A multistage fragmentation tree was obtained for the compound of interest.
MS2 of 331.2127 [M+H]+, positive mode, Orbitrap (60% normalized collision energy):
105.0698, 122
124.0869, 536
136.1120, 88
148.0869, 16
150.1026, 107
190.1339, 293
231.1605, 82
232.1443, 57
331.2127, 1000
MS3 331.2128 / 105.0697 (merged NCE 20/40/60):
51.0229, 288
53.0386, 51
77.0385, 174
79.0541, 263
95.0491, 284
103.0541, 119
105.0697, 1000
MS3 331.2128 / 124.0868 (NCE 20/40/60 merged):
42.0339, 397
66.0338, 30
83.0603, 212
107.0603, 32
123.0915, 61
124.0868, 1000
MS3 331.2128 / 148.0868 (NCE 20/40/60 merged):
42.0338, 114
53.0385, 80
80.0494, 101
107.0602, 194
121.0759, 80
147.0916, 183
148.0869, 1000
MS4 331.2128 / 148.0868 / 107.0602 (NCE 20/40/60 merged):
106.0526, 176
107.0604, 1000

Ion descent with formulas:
C18H27N4O2+, minus C10H18N4O2 gives C8H9+
C18H27N4O2+, minus C12H17NO2 gives C6H10N3+
C18H27N4O2+, minus C10H17NO2 gives C8H10N3+, minus C2H3N gives C6H7N2+
- Anyone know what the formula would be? C18H26N4O2
- Structure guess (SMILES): Cc1cc(N2C3CCC2CC2(C3)CN(C)C(=O)C(C)O2)nc(C)n1
